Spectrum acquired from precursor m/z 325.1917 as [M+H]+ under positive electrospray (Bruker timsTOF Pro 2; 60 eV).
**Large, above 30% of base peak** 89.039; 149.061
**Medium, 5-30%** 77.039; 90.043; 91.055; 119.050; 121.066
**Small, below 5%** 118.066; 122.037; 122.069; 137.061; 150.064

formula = C20H24N2O2
diagnostic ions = 91.055 = benzyl/tropylium, 77.039 = phenyl
groups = amide, methoxy, aniline nitrogen, benzene ring
smiles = COCc1cccc(C(=O)NCC(C)N2CCc3ccccc32)c1
